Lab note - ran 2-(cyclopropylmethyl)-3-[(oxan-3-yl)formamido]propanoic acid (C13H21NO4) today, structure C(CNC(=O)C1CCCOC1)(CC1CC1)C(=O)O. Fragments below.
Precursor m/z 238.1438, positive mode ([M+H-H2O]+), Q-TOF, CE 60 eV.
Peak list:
65.038:12 66.047:3 67.054:4 69.034:3 72.080:4 77.039:48 79.054:100 81.033:3 81.068:15 85.067:4 97.067:4 98.099:4 106.067:3 108.083:5
Ion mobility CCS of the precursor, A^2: 154.5
